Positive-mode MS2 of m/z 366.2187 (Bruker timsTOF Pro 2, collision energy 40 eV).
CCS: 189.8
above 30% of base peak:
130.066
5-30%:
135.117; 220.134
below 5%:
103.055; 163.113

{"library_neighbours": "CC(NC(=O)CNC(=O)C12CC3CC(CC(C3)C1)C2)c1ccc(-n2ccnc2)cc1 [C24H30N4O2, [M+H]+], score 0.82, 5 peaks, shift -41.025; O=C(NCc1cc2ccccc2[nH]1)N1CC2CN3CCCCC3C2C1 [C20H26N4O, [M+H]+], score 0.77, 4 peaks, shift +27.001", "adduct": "[M+H]+", "candidate_formulas": "C9H26F3N9O3 (+1.0 ppm), C22H27N3O2 (+3.0 ppm), C18H33ClFNO3 (-5.1 ppm), C17H27F4N3O (+6.6 ppm); 33 CHNOPSFCl formulas within 10 ppm", "formula": "C22H27N3O2", "smiles": "O=C(CNC(=O)C12CC3CC(CC(C3)C1)C2)NCc1cc2ccccc2[nH]1"}
